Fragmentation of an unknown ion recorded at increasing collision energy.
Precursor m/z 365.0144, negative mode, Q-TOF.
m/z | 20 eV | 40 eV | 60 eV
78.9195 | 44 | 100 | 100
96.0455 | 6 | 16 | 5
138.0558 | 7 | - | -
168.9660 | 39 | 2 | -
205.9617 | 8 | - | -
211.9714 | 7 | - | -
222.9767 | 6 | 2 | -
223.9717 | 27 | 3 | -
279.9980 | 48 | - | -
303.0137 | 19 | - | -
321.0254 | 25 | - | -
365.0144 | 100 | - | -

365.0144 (C15H14BrN2O4-) dominates at low energy and 78.9195 (Br-) at high energy.
Identify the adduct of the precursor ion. [M-H]-. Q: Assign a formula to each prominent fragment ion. 321.0254 C14H14BrN2O2-; 303.0137 C14H12BrN2O-; 223.9717 C9H7BrNO-; 168.9660 C7H6Br-; 96.0455 C5H6NO-; 78.9195 Br-. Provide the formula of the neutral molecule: C15H15BrN2O4. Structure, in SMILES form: Cc1nc(C)c(C(=O)N(CC(=O)O)Cc2cccc(Br)c2)o1.
